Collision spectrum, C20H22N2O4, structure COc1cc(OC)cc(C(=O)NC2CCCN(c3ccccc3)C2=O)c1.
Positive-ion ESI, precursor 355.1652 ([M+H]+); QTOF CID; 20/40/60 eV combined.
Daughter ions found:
**HIGH (above 30% of base peak)** 122.0367	137.0604	165.0552	355.1660
**MID (5-30%)** 77.0389	106.0656	107.0131	107.0495	146.0970	337.1550
